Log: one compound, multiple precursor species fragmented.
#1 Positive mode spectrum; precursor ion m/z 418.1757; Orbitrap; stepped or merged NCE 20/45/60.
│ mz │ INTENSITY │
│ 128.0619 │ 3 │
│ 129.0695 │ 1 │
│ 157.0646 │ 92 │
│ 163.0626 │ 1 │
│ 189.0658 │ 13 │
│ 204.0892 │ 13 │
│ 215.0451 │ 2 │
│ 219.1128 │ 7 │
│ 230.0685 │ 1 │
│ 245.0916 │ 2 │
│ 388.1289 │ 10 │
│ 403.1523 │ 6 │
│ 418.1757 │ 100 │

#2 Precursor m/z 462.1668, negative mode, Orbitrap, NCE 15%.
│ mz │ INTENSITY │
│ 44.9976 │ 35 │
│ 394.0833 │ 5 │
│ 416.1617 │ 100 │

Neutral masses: 417.1684 from 418.1757 as [M+H]+, 417.1686 from 462.1668 as [M+HCOO]-.
1. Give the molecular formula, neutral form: C24H23N3O4
2. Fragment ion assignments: from the [M+HCOO]- precursor, 416.1617 C24H22N3O4-
3. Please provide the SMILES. COc1ccc(OC)c(-c2cc(C(=O)NCc3ccc(-c4ccoc4)cc3)n(C)n2)c1
